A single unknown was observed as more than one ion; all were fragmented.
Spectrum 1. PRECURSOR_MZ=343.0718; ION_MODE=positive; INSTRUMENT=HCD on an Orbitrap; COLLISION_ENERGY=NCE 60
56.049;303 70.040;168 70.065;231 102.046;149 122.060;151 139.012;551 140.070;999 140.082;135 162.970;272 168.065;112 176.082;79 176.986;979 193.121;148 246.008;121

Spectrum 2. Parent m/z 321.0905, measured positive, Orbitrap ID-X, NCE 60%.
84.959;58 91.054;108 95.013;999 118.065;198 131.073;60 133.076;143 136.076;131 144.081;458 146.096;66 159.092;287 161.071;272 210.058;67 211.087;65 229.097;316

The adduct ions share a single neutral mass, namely 320.0826 from 343.0718 as [M+Na]+; 320.0832 from 321.0905 as [M+H]+.
Formula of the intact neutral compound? C15H16N2O4S. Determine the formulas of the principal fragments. from the [M+Na]+ precursor, 246.008 C11H6N2O3S+; 102.046 C8H6+; 56.049 C3H6N+. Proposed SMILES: Cc1ccc(N2CCCS2(=O)=O)cc1NC(=O)c1ccco1.
